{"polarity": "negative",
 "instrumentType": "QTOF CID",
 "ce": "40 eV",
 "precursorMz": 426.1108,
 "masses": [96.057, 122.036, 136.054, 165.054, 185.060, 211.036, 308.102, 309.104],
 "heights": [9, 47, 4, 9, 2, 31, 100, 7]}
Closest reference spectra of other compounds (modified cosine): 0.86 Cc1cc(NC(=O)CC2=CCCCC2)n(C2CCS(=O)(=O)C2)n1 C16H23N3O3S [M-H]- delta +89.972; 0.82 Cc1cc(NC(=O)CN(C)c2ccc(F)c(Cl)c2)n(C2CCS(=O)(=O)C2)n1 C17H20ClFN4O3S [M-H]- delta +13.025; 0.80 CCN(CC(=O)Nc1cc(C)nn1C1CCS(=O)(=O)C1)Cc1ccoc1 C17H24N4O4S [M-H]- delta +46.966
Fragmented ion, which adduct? [M-H]-
Computed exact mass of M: 427.1177
Give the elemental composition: C19H20F3N3O3S
What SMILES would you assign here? Cc1cc(NC(=O)C2CC2c2ccc(C(F)(F)F)cc2)n(C2CCS(=O)(=O)C2)n1
